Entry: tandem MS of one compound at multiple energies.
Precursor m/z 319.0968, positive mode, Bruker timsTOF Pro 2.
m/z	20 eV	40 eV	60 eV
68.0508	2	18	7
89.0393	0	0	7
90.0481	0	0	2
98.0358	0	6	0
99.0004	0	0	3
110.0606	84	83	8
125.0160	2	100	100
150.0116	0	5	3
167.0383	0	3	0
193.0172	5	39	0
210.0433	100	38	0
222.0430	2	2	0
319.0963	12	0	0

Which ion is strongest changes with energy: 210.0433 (C9H9ClN3O+) at the low end, 125.0160 (C7H6Cl+) at the high end.
adduct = [M+H]+
fragments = 210.0433 C9H9ClN3O+, 193.0172 C9H6ClN2O+, 125.0160 C7H6Cl+, 110.0606 C6H8NO+, 68.0508 C4H6N+
formula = C15H15ClN4O2
smiles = Cc1noc(C)c1CNc1nnc(Cc2ccccc2Cl)o1
